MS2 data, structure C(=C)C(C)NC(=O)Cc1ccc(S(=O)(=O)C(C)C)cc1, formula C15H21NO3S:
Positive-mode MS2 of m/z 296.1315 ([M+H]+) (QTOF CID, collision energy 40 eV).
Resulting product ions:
strong (>30%): 139.022 [C7H7OS+]
medium (5-30%): 91.055 [C7H7+] 107.050 111.027 [C6H7S+] 165.001 [C8H5O2S+] 182.028 [C8H8NO2S+]
weak (<5%): 135.069 [C8H9NO+]
